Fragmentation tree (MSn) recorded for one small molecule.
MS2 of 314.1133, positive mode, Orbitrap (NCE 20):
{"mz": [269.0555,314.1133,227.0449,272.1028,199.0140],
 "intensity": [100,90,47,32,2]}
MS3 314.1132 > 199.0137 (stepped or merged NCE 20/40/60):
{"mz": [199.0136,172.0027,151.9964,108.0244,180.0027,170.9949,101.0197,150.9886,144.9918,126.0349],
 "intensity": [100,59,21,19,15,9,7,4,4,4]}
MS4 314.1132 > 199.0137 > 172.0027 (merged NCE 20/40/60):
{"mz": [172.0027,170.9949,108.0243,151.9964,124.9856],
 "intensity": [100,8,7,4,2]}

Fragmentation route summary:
C14H18F2N3OS+ -(C6H13NO)-> C8H5F2N2S+ -(CHN)-> C7H4F2NS+
1. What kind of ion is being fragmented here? [M+H]+
2. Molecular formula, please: C14H17F2N3OS
3. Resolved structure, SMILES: CC(=O)N(CCCN(C)C)c1nc2c(F)cc(F)cc2s1
